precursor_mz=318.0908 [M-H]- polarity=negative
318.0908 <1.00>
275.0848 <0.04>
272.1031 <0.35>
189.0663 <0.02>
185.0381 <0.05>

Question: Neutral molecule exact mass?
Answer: 319.0991
Question: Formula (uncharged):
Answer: C15H17N3O3S
Question: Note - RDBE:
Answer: 9
Question: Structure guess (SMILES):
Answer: O=C(CN1C(=O)NC2(CCSC2)C1=O)NCc1ccccc1
Question: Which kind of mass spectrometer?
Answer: Orbitrap ID-X
Question: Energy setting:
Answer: NCE 20
